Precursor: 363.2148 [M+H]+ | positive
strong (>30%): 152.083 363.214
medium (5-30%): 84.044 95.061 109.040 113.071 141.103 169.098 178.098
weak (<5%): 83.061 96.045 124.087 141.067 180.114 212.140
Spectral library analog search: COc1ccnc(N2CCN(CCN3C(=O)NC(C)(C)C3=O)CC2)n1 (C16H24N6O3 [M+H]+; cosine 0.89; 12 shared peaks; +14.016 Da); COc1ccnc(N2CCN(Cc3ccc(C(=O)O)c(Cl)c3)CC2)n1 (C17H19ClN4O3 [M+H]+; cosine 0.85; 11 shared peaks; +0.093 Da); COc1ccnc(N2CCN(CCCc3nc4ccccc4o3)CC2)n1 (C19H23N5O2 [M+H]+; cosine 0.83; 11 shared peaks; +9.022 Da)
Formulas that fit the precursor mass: C17H26N6O3 (+2.4 ppm), C19H32F2O2S (-4.4 ppm), C14H28ClFN8 (-9.5 ppm); 39 CHNOPSFCl formulas within 10 ppm
Anyone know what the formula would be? C17H26N6O3
Fragment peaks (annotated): 178.098 C9H12N3O+; 169.098 C8H13N2O2+; 152.083 C7H10N3O+; 141.103 C7H13N2O+; 113.071 C5H9N2O+
Substructures: imide, methoxy, tertiary amine, urea, piperazine, pyrimidine
Compound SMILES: COc1ccnc(N2CCN(CCCN3C(=O)NC(C)(C)C3=O)CC2)n1
Name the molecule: 3-{3-[4-(4-methoxypyrimidin-2-yl)piperazin-1-yl]propyl}-5,5-dimethylimidazolidine-2,4-dione
MS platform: Bruker timsTOF Pro 2
Which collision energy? stepped 20/40/60 eV
CCS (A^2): 190.3
